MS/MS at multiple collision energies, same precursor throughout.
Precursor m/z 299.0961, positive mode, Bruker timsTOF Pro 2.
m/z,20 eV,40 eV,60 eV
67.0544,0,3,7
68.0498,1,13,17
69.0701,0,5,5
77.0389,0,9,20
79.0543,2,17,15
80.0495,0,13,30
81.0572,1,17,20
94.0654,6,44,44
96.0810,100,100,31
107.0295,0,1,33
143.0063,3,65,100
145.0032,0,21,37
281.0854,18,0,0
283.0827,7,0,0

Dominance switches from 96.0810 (C6H10N+) to 143.0063 (C7H5ClF+) across the collision energy range.
ADDUCT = [M+H]+
FRAGMENTS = 281.0854 C14H15ClFN2O+, 143.0063 C7H5ClF+, 107.0295 C7H4F+, 96.0810 C6H10N+, 94.0654 C6H8N+, 81.0572 C5H7N+, 80.0495 C5H6N+, 79.0543 C6H7+
FORMULA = C14H16ClFN2O2
SMILES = O=C(NCc1ccc(Cl)cc1F)N1CC(O)C2(CC2)C1
